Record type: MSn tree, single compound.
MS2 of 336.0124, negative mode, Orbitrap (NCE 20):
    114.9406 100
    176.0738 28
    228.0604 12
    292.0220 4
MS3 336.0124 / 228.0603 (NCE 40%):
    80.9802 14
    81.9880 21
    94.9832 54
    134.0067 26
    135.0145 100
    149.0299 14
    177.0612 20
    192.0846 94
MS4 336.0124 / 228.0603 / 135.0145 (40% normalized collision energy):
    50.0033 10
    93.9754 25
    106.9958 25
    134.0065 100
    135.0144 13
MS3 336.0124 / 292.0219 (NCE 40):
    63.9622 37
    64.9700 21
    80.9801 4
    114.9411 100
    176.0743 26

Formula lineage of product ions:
C12H15ClNO4S2-, minus CO2 gives C11H15ClNO2S2-
{"adduct": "[M-H]-", "formula": "C12H16ClNO4S2", "smiles": "CC1CC(C)CN(S(=O)(=O)c2cc(C(=O)O)c(Cl)s2)C1"}
